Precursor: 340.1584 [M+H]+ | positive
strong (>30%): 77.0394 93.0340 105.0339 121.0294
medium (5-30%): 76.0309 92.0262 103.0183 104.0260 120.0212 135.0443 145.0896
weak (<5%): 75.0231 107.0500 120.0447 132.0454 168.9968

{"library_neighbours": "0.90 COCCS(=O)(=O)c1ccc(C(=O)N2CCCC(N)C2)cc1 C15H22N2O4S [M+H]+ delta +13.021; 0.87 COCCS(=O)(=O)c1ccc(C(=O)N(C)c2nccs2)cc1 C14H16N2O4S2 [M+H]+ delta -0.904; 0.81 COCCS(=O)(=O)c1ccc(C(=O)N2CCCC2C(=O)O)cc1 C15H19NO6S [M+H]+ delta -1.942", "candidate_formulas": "C17H25NO4S (+2.0 ppm), C10H22FN7O3S (+6.6 ppm), C14H21N5O5 (-9.3 ppm); 42 CHNOPSFCl formulas within 10 ppm", "formula": "C17H25NO4S", "groups": "amide; sulfone; methoxy; benzene ring; pyrrolidine", "smiles": "CC(C)C1CCCN1C(=O)c1ccc(S(=O)(=O)CCOC)cc1", "instrument": "Bruker timsTOF Pro 2", "collision_energy": "60 eV", "ccs": "183.3"}
